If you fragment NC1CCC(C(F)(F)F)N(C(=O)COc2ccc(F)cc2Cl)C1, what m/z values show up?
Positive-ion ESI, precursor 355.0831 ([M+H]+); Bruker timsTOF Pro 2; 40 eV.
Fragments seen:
strong (>30%): 152.0687 [C6H9F3N+] 159.0014
medium (5-30%): 95.0298 128.9907 131.0067 151.0610 164.0689 [C7H9F3N+] 193.0719
weak (<5%): 96.0815 111.0000 124.0775 131.0553 [C6H7F2N+]
Ion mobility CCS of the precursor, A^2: 170.3
